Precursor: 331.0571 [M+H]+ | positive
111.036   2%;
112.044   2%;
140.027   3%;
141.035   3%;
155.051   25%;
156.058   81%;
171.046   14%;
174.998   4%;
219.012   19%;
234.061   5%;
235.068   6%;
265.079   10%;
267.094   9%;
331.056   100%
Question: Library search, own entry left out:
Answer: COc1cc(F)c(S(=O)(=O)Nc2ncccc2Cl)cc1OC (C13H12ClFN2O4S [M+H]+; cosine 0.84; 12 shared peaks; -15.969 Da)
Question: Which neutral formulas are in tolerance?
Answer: C7H14F4N2O6S (-3.2 ppm), C13H12F2N2O4S (+3.8 ppm), C24H7FO (+5.2 ppm), C10H19ClN2O4S2 (+7.1 ppm); 108 CHNOPSFCl formulas within 10 ppm
Question: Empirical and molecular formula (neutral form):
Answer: C13H12F2N2O4S
Question: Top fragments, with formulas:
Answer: 219.012 C8H8FO4S+, 156.058 C8H9FO2+, 155.051 C8H8FO2+
Question: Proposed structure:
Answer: COc1cc(F)c(S(=O)(=O)Nc2ccc(F)cn2)cc1OC
Question: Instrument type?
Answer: Bruker timsTOF Pro 2
Question: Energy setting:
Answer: 20 eV
Question: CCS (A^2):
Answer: 170.2
